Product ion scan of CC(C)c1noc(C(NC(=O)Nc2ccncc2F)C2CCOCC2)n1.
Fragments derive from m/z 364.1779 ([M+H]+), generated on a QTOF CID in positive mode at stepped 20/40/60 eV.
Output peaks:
139.0311	999	C6H4FN2O+
113.0517	282	C5H6FN2+
114.0919	100	C6H12NO+
226.1561	95
364.1782	37	C17H23FN5O3+
97.0655	35	C6H9O+
